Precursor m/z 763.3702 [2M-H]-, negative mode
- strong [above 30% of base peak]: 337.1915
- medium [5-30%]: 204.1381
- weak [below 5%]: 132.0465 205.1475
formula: C22H26N2O4
smiles: CC1CN(Cc2ccc(C(=O)NC(C(=O)O)c3ccccc3)cc2)CC(C)O1
name: (2R)-2-({4-[(2,6-dimethylmorpholin-4-yl)methyl]phenyl}formamido)-2-phenylacetic acid
instrument: Bruker timsTOF Pro 2
collision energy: 60 eV
ccs: 286.8
